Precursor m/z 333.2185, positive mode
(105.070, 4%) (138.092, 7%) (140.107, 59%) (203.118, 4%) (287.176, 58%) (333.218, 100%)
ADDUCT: [M+H]+
NEUTRAL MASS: 332.2100
FORMULA: C19H28N2O3
FRAGMENTS: 287.176 C17H23N2O2+; 140.107 C8H14NO+; 138.092 C8H12NO+
GROUPS: amide; tertiary amine; benzene ring; morpholine
SMILES: CCOCc1ccccc1CNC(=O)CN1CCOC2(CCC2)C1
INSTRUMENT: Bruker timsTOF Pro 2
COLLISION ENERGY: 20 eV
CCS: 184.2
